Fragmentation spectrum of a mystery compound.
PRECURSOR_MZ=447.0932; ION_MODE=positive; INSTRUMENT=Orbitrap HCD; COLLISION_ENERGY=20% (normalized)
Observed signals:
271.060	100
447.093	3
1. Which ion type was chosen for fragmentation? [M+H]+
2. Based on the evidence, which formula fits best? C21H18O11
3. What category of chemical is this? Flavonoid glycosides
4. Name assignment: Baicalin
5. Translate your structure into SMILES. C1(O)C(Oc2cc3oc(-c4ccccc4)cc(=O)c3c(O)c2O)OC(C(=O)O)C(O)C1O
